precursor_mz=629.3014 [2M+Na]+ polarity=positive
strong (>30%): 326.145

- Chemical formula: C14H20F3N3O
- Fragment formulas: 326.145 C14H20F3N3NaO+
- Instrument: Bruker timsTOF Pro 2
- Which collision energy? 20 eV
- CCS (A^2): 243.6
